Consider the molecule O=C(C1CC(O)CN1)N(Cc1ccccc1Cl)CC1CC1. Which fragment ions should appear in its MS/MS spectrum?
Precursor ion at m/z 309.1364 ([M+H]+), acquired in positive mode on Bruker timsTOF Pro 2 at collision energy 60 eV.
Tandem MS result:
high: 86.061 / 125.016
mid: 68.051 / 89.040 / 99.000
CCS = 172.4
